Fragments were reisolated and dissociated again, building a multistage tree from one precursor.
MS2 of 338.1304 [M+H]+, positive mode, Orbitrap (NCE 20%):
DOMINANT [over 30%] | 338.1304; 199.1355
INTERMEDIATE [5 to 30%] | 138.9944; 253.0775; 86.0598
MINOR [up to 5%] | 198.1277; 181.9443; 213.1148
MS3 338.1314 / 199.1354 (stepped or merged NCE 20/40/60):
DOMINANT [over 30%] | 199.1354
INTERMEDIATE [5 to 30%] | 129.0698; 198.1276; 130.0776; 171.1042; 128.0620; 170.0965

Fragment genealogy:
C21H21ClNO+, minus C7H4ClO gives C14H17N+
FORMULA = C21H20ClNO
SMILES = O=C(C1=C(N2CCCC2)CCc2ccccc21)c1ccccc1Cl
